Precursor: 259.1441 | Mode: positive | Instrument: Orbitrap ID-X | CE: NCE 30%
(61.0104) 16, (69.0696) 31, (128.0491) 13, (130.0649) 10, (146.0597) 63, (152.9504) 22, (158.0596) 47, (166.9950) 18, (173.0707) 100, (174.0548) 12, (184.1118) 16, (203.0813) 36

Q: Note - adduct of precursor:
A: [M+H]+
Q: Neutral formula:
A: C15H18N2O2
Q: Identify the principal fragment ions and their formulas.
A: 173.0707 C10H9N2O+, 158.0596 C10H8NO+, 146.0597 C9H8NO+
Q: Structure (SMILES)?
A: C=C(C)CCNC(=O)C1CC(c2ccccc2)=NO1
